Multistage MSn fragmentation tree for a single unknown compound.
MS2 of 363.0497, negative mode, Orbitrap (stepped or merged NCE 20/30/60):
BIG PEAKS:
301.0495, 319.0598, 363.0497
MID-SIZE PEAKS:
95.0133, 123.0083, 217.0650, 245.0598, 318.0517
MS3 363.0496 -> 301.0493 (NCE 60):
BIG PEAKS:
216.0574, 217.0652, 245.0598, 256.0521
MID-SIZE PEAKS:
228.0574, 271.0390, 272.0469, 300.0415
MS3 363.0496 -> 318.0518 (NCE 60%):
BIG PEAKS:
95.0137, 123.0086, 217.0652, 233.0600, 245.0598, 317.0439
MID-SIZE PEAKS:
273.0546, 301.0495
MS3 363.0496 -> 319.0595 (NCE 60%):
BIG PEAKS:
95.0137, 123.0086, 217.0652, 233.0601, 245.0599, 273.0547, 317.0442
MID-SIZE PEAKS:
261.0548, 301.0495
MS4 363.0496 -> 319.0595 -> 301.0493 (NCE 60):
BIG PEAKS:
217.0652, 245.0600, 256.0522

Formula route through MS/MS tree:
C20H11O7- -(CH2O3)-> C19H9O4-
C20H11O7- -(CHO2)-> C19H10O5-
C20H11O7- -(CO2)-> C19H11O5- -(H2O)-> C19H9O4-
How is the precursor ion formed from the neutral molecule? [M-H]-
Elemental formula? C20H12O7
Assigned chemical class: Organoheterocyclic compounds > Benzopyrans > 1-benzopyrans
Best-matching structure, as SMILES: O=C1OC2(c3ccccc31)c1ccc(O)c(O)c1Oc1c2ccc(O)c1O
Which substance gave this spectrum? Gallein
